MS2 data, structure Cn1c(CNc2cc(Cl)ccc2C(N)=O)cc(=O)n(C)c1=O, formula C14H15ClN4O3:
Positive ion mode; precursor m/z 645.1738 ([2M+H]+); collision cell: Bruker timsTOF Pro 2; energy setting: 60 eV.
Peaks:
192.021:27 208.017:46 221.048:15 231.032:16 249.043:54[C12H10ClN2O2+] 264.054:16[C12H11ClN3O2+] 306.065:100[C14H13ClN3O3+]
Collision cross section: 225.9
